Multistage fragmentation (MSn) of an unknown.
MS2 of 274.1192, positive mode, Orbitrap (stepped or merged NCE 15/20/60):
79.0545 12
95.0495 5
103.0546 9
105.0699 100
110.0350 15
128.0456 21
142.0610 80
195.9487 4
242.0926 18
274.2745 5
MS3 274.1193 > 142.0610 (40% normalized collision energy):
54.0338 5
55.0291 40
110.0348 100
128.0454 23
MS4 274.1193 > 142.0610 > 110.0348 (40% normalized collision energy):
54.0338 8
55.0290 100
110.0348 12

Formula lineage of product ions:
C14H16N3O3+ -(C9H8O)-> C5H8N3O2+ -(CH4O)-> C4H4N3O+
Which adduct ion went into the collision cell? [M+H]+. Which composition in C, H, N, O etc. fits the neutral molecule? C14H15N3O3. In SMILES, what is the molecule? CC(C(=O)Nc1cn[nH]c1C(=O)OC)c1ccccc1.
